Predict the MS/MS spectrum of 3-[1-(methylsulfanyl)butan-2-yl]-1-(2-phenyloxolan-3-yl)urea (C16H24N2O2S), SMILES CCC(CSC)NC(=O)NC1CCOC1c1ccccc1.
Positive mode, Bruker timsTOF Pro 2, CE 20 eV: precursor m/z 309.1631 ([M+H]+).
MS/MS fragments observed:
103.0584 43 C5H11S+
120.0850 7 C5H14NS+
134.0970 4 C9H12N+
146.0640 2 C6H12NOS+
146.0969 7 C10H12N+
147.0815 14 C10H11O+
164.1078 100 C10H14NO+
309.1630 47 C16H25N2O2S+
CCS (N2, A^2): 175.4
